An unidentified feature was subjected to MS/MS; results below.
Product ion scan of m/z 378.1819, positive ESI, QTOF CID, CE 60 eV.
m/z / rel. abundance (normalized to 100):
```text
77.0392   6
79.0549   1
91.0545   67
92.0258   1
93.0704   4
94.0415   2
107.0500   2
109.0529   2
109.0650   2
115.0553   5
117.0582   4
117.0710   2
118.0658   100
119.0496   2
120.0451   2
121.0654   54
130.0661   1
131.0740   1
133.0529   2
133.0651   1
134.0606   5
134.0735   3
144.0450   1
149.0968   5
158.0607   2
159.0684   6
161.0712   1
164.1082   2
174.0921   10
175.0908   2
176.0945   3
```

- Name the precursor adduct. [M+H]+
- Can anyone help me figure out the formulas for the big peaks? 159.0684 C10H9NO+, 134.0606 C8H8NO+, 118.0658 C8H8N+, 91.0545 C7H7+, 77.0392 C6H5+
- Can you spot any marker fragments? 91.0545 = benzyl/tropylium; 77.0392 = phenyl
- What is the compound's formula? C22H23N3O3
- Deduced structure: O(C)c1ccccc1C(C)(C)c1noc(C2Cc3ccccc3N2C(C)=O)n1
